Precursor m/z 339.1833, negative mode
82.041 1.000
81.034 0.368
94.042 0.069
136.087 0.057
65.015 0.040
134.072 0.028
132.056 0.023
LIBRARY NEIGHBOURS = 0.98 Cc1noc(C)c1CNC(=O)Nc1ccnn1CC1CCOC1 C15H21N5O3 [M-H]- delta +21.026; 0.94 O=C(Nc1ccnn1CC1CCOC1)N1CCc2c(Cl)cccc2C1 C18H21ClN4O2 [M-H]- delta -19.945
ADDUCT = [M-H]-
CANDIDATE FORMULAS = C19H24N4O2 (+1.9 ppm), C19H32OS2 (+3.3 ppm), C12H29FN6S2 (+7.8 ppm), C13H29ClN4O4 (+8.4 ppm), C14H22F2N8 (-8.7 ppm); 38 CHNOPSFCl formulas within 10 ppm
FORMULA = C19H24N4O2
FRAGMENTS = 136.087 C7H10N3-; 94.042 C4H4N3-; 82.041 C3H4N3-; 65.015 C3HN2-
SMILES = O=C(NCc1ccc(C2CC2)cc1)Nc1ccnn1CC1CCOC1
INSTRUMENT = Bruker timsTOF Pro 2
COLLISION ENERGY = 60 eV
CCS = 191.8
